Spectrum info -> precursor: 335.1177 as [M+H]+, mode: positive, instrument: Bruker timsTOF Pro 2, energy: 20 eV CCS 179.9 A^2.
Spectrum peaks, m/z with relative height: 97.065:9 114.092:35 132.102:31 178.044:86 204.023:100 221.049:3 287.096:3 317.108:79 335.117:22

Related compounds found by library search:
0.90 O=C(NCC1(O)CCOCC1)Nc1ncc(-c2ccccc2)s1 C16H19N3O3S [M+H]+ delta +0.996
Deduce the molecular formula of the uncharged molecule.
C15H18N4O3S
Which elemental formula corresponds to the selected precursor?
C15H19N4O3S+
Losses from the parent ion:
H2O (water) to 317.108
Can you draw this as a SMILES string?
O=C(NCC1(O)CCOCC1)Nc1nnc(-c2ccccc2)s1
